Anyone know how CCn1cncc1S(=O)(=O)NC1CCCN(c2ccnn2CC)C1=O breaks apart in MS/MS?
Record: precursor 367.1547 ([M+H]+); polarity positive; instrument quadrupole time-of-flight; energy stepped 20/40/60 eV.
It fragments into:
96.057 [0.03] 97.077 [0.32] [C5H9N2+] 124.088 [0.04] [C6H10N3+] 136.088 [0.08] [C7H10N3+] 143.028 [0.11] [C5H7N2OS+] 151.099 [0.06] [C7H11N4+] 159.023 [0.05] 164.119 [0.14] [C9H14N3+] 179.130 [0.06] [C9H15N4+] 207.125 [0.10] [C10H15N4O+]
271.087 [0.06] [C10H15N4O3S+] 367.155 [1.00] [C15H23N6O3S+]
CCS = 184.6
